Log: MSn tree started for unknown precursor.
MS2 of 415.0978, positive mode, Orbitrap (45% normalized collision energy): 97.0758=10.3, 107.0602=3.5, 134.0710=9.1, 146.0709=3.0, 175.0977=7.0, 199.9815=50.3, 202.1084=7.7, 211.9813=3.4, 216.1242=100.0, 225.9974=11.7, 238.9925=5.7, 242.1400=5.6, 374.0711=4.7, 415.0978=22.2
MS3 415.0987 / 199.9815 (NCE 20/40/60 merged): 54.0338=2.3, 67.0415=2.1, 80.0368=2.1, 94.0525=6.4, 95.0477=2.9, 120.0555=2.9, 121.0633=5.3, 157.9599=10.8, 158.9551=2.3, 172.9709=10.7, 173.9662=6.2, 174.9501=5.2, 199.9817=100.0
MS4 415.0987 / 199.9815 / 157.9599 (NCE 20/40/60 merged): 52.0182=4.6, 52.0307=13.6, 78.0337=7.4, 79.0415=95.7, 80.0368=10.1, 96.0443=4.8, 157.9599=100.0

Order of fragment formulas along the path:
C17H20BrN8+, minus C11H13N5 gives C6H7BrN3+, minus CH2N2 gives C5H5BrN+
Q: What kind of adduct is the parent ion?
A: [M+H]+
Q: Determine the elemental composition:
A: C17H19BrN8
Q: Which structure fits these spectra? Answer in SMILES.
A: Cc1cc(C)n(-c2ccc(N3CCN(c4ncc(Br)cn4)CC3)nn2)n1
